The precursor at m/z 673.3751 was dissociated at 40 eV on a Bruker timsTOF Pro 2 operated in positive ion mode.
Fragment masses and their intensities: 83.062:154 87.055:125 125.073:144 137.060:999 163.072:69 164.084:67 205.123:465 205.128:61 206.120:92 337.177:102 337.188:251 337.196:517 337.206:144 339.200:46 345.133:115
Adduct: [2M+H]+
Formula: C18H25FN2O3
Groups: amide, methoxy, secondary amine, benzene ring, pyrrolidine
Smiles: COc1cc(CNC(=O)C2(F)CCNC2)ccc1OC1CCCC1
